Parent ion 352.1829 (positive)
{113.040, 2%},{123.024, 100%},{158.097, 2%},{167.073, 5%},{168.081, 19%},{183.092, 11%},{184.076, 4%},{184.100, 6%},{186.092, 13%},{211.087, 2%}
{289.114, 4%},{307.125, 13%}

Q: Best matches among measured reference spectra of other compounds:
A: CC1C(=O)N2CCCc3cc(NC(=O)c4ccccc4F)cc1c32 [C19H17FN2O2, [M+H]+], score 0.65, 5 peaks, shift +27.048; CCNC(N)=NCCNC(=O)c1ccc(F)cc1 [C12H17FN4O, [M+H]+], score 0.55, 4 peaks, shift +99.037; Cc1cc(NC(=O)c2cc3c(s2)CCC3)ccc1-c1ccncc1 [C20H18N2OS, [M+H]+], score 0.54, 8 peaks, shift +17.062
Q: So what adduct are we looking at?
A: [M+H]+
Q: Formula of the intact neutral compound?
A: C21H22FN3O
Q: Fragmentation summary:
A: 307.125 C19H16FN2O+, 289.114 C19H14FN2+, 184.100 C12H12N2+, 184.076 C12H10NO+, 183.092 C12H11N2+, 168.081 C12H10N+, 167.073 C12H9N+, 123.024 C7H4FO+
Q: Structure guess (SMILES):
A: CN(C)C1CCc2[nH]c3ccc(NC(=O)c4ccc(F)cc4)cc3c2C1
Q: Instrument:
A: Orbitrap ID-X
Q: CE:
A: NCE 60
